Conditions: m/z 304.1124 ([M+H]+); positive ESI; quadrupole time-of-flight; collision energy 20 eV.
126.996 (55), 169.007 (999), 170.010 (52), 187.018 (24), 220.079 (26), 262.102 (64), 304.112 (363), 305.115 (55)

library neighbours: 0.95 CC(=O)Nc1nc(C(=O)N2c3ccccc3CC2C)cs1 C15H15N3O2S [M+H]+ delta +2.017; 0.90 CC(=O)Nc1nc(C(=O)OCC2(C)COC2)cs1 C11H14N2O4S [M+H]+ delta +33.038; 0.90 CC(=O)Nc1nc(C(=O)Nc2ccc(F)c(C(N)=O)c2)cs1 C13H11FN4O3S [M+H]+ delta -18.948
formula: C15H17N3O2S
smiles: CC(=O)Nc1nc(C(=O)N(C)c2cc(C)cc(C)c2)cs1
